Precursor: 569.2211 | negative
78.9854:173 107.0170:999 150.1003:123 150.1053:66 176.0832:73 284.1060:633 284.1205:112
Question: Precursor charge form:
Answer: [2M-H]-
Question: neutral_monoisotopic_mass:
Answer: 285.1147
Question: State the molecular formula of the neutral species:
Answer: C12H19N3O3S
Question: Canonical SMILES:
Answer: CC(C(=O)Nc1cnc(C(C)(C)C)nc1)S(C)(=O)=O
Question: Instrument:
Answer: Bruker timsTOF Pro 2
Question: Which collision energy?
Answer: 60 eV
Question: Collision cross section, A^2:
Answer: 234.2
